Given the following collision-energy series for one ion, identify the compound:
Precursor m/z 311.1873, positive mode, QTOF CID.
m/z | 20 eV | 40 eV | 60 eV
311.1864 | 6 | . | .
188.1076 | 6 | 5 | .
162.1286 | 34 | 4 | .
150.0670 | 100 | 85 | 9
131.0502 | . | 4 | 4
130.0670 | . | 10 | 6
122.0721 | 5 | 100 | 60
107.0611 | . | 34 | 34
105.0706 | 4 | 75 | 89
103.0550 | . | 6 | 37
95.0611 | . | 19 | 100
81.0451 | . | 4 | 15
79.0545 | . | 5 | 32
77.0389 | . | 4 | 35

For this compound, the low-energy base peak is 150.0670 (C7H8N3O+) and the high-energy base peak is 95.0611 (C5H7N2+).
Q: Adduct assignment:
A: [M+H]+
Q: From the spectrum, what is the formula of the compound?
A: C18H22N4O
Q: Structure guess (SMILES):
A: C=CCN(CCc1ccccc1)C(=O)NCc1ccnc(C)n1
